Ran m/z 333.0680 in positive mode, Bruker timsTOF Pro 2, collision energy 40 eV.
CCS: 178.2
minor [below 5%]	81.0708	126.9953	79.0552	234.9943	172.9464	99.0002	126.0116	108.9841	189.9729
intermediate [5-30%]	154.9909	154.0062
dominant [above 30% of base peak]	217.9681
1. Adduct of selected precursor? [M+H]+
2. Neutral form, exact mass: 332.0598
3. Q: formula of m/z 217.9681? C7H5ClNO3S+
4. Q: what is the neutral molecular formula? C13H17ClN2O4S
5. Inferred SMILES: NS(=O)(=O)c1ccc(C(=O)NCC2CCCOC2)cc1Cl
